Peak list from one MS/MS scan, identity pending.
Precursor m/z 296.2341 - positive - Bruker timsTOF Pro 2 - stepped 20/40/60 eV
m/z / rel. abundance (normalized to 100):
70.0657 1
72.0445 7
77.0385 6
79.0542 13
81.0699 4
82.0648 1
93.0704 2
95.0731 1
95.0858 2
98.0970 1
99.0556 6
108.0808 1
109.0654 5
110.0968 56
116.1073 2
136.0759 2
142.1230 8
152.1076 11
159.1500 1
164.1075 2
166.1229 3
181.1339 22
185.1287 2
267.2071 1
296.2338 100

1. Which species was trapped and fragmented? [M+H]+
2. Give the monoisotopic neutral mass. 295.2260
3. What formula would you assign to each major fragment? 181.1339 C10H17N2O+, 152.1076 C9H14NO+, 142.1230 C8H16NO+, 110.0968 C7H12N+, 99.0556 C4H7N2O+, 79.0542 C6H7+, 77.0385 C6H5+, 72.0445 C3H6NO+
4. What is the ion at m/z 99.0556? C4H7N2O+
5. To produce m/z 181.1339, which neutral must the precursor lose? C6H13NO
6. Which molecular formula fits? C16H29N3O2
7. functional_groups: amide, secondary amine, tertiary amine, morpholine
8. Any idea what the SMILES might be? CC1(C)CN(CCNC(=O)C2NCC23CCCC3)CCO1
